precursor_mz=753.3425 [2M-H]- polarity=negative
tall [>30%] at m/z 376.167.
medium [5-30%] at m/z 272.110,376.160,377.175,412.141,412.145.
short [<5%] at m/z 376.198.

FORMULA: C22H23N3O3
PRECURSOR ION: C44H45N6O6-
RDBE: 13
GROUPS: amide; lactam; benzene ring
NAME: 5-oxo-N-(2-oxo-1,2,3,4-tetrahydroquinolin-6-yl)-1-(2-phenylethyl)pyrrolidine-3-carboxamide
SMILES: O=C1CCc2cc(NC(=O)C3CC(=O)N(CCc4ccccc4)C3)ccc2N1
INSTRUMENT: Bruker timsTOF Pro 2
COLLISION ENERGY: 40 eV
